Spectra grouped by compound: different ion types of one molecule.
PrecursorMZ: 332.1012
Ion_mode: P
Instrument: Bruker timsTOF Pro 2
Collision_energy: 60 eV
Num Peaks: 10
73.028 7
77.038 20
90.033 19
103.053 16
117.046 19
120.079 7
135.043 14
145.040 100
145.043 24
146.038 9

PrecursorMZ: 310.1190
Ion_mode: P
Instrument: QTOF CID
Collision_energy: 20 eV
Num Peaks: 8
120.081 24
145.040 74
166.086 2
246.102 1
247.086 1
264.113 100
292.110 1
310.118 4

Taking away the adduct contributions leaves 309.1120 from 332.1012 as [M+Na]+, 309.1117 from 310.1190 as [M+H]+.
1. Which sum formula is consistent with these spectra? C17H15N3O3
2. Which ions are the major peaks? from the [M+H]+ precursor, 264.113 C16H14N3O+, 145.040 C8H5N2O+, 120.081 C8H10N+
3. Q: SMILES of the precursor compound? O=C(NC(Cc1ccccc1)C(=O)O)c1n[nH]c2ccccc12
